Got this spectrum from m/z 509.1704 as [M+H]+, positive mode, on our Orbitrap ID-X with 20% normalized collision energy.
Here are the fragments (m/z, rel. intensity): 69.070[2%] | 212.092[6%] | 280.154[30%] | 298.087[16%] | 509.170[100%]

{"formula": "C25H27F3N2O4S", "smiles": "O=c1cc(CN2CCOCC2)occ1OCCCCCSc1ccnc2cc(C(F)(F)F)ccc12"}
